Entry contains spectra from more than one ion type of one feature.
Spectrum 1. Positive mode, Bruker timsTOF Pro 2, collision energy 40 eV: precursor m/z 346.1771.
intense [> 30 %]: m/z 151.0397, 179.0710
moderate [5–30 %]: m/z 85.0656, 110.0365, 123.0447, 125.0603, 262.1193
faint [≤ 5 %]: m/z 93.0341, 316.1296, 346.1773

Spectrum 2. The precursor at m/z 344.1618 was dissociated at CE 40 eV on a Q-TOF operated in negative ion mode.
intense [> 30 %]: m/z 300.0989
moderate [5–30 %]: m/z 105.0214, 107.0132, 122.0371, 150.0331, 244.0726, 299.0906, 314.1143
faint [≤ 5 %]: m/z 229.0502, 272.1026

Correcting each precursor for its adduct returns 345.1698 from 346.1771 as [M+H]+; 345.1691 from 344.1618 as [M-H]-.
FORMULA	C18H23N3O4
FRAGMENTS	from the [M+H]+ precursor, 179.0710 C10H11O3+, 151.0397 C8H7O3+, 125.0603 C7H9O2+, 123.0447 C7H7O2+, 110.0365 C4H4N3O+
SMILES	CCOc1ccc(C(=O)Nc2cnn(CC3CCCO3)c2)cc1OC
